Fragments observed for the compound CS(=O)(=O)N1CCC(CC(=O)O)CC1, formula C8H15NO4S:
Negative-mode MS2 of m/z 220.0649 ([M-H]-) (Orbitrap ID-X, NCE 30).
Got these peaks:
strong (>30%): 78.9855 [CH3O2S-] 93.9964 [CH4NO2S-] 142.0869 [C7H12NO2-] 176.0746 [C7H14NO2S-]
medium (5-30%): 63.9620 [O2S-] 220.0643 [C8H14NO4S-]
weak (<5%): 91.9808 [CH2NO2S-]
